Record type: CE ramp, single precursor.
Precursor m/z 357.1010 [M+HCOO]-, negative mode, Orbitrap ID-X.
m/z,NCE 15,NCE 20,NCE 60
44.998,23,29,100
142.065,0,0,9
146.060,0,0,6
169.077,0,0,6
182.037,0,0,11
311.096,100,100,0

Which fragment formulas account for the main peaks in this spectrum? 311.096 C18H16ClN2O-, 182.037 C9H9ClNO-. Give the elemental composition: C18H17ClN2O. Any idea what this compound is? N-[(3-CHLOROPHENYL)METHYL]-3-(1H-INDOL-6-YL)PROPANAMIDE. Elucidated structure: C(Cc1ccc2cc[nH]c2c1)C(=O)NCc1cccc(Cl)c1.
